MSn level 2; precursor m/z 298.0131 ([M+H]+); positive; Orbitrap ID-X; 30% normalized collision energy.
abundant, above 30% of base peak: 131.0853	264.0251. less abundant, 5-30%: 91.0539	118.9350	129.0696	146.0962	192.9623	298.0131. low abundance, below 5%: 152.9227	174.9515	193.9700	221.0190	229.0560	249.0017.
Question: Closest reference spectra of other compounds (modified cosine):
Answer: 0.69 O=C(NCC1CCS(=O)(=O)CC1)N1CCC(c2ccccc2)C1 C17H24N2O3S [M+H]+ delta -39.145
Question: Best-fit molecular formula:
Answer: C13H12ClNOS2
Question: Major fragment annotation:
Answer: 146.0962 C10H12N+; 131.0853 C10H11+; 91.0539 C7H7+
Question: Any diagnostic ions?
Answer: 91.0539 = benzyl/tropylium
Question: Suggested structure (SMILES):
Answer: CC1c2ccccc2CCN1c1ssc(=O)c1Cl
